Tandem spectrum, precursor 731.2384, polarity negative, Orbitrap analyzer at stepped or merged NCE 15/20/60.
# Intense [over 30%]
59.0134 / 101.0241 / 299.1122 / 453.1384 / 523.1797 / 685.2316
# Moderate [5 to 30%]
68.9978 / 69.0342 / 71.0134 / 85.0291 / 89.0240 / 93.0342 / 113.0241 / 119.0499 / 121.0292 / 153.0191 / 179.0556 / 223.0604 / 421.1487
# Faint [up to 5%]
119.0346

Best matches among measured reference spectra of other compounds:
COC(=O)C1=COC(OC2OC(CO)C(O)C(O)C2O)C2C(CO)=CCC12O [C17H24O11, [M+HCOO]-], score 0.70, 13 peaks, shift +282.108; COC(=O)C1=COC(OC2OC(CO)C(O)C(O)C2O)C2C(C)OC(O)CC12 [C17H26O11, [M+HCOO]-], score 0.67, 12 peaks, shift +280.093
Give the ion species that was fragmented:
[M+HCOO]-
Which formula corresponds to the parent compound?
C31H42O17
Which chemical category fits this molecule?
Saccharolipids
Pathway/superclass/class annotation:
Terpenoids; Monoterpenoids
Deduced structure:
CC=C1C(OC2OC(CO)C(O)C(O)C2O)OC=C(C(=O)OC)C1CC(=O)OCC1OC(OCCc2ccc(O)cc2)C(O)C(O)C1O
Compound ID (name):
Nuezhenide
source_family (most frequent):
Oleaceae
